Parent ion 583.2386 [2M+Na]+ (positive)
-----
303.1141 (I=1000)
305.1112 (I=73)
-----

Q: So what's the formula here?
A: C14H20N2O2S
Q: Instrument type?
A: Bruker timsTOF Pro 2
Q: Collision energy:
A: 20 eV
Q: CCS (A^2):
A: 234.9
